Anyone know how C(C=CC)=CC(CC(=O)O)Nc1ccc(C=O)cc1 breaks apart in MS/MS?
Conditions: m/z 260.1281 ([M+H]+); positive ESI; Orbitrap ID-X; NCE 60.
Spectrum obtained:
43.0178 4 C2H3O+
51.0228 2 C4H3+
53.0384 7 C4H5+
67.0540 3 C5H7+
69.0696 2 C5H9+
77.0383 16 C6H5+
79.0539 18 C6H7+
91.0540 49 C7H7+
93.0696 58 C7H9+
94.0649 100 C6H8N+
95.0489 56 C6H7O+
97.0646 33 C6H9O+
122.0598 18 C7H8NO+
